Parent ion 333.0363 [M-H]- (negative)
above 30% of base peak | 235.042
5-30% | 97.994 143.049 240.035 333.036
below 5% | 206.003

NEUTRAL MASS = 334.0446
FORMULA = C15H14N2O3S2
SMILES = CCOc1ccc(S(=O)(=O)Nc2nccs2)c2ccccc12
INSTRUMENT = Orbitrap ID-X
COLLISION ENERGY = 30% (normalized)
